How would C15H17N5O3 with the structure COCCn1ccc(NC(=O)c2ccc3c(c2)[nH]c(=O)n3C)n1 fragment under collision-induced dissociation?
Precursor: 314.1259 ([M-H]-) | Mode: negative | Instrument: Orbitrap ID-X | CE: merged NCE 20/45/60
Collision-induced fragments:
314.1260 100 C15H16N5O3-
147.0561 62 C8H7N2O-
132.0325 34
146.0481 7
149.0352 4 C7H5N2O2-
268.0838 4 C13H10N5O2-
282.0998 3 C14H12N5O2-
254.0680 3 C12H8N5O2-
166.0618 2 C7H8N3O2-
256.0839 2 C12H10N5O2-
